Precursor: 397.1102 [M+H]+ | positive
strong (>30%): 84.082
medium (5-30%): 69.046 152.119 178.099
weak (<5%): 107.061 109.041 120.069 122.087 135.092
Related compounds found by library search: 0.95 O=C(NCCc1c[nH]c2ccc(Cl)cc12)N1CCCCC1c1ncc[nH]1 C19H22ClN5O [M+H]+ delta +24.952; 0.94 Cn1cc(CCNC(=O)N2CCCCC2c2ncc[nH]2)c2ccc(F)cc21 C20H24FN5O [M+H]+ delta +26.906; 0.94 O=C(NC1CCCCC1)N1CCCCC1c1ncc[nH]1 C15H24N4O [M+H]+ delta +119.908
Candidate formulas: C17H21ClN4O3S (+1.6 ppm), C13H20F4O9 (-3.6 ppm), C14H23Cl2FN6S (-9.3 ppm); 199 CHNOPSFCl formulas within 10 ppm
Elemental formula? C17H21ClN4O3S
Can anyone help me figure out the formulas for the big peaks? 152.119 C8H14N3+, 84.082 C5H10N+, 69.046 C3H5N2+
Any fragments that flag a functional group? 84.082 = tetrahydropyridinium (piperidine type)
Candidate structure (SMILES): CS(=O)(=O)c1ccc(CNC(=O)N2CCCCC2c2ncc[nH]2)cc1Cl
Which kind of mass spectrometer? Bruker timsTOF Pro 2
Which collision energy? 40 eV
CCS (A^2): 180.3
